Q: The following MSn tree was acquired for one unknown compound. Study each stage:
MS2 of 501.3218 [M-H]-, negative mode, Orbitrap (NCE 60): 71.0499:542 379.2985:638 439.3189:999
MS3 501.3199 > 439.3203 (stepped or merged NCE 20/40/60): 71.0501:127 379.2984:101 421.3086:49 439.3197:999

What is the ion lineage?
C30H45O6- -(CH2O3)-> C29H43O3-
{"formula": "C30H46O6", "class": "Triterpenoids", "smiles": "CC1CCC2(C(=O)O)CCC3(C)C(=CCC4C5(C)CCC(O)C(C)(C(=O)O)C5CCC43C)C2C1(C)O", "name": "Ilexgenin A", "reported_from": "Ilex rotunda, Ilex pubescens, Ilex macropoda"}
